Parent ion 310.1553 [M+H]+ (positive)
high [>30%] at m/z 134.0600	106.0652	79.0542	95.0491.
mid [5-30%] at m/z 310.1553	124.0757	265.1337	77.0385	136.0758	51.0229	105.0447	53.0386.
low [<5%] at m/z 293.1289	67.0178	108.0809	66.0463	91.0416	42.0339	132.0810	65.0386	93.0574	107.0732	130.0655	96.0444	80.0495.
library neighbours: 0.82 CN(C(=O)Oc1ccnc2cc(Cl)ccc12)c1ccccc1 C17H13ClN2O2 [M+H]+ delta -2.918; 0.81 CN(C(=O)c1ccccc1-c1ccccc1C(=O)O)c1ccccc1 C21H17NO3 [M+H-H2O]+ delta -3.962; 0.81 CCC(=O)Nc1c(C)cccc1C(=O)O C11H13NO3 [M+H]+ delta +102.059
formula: C18H19N3O2
smiles: Cc1ccc(C(=O)N2Cc3ccccc3CC2C(N)=O)c(C)n1
instrument: Orbitrap ID-X, MSn scans merged into one pseudo-MS2
collision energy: merged NCE 20/30/40/60
